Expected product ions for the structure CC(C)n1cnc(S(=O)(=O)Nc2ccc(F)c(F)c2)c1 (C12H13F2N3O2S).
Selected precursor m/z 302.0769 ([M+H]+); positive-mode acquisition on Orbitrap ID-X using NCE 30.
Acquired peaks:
large [30-100%]: [191.0487]
medium [5-30%]: [62.0185, 70.0651, 111.0917 [C6H11N2+], 129.0385, 149.0017, 302.0775 [C12H14F2N3O2S+]]
small [0-5%]: [69.0447 [C3H5N2+], 260.0304 [C9H8F2N3O2S+]]
